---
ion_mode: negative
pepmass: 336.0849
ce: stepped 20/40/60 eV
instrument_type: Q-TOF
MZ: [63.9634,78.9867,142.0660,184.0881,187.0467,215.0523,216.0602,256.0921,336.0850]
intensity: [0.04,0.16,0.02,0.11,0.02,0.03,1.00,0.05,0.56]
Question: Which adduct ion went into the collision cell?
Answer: [M-H]-
Question: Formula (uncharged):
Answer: C15H19N3O2S2
Question: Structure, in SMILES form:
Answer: CS(=O)(=O)CCCSc1n[nH]c(-c2ccc3c(c2)CCC3)n1
